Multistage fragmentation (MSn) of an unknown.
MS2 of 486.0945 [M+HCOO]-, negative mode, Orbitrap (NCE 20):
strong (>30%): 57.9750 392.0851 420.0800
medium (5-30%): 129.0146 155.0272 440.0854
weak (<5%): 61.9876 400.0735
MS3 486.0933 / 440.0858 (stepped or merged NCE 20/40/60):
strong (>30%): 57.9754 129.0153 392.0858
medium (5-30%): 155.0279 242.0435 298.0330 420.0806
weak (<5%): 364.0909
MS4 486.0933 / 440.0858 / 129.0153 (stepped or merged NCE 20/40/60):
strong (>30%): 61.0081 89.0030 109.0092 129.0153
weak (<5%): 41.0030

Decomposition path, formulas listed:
C23H18F2N3O5S-, minus CH2O2 gives C22H16F2N3O3S-, minus C16H13N3O2S gives C6H3F2O-
Question: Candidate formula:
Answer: C22H17F2N3O3S
Question: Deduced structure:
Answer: Cc1nc2scc(-c3cccc(NC(=O)COc4ccc(F)cc4F)c3)n2c(=O)c1C
